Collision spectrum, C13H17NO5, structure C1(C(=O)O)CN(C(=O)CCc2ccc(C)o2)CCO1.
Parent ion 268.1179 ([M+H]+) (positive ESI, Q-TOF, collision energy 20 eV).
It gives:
m/z,Rel. Int.
86.061,20
95.050,58
132.066,100
137.060,2
180.101,3
222.113,6
268.119,22
CCS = 157.5
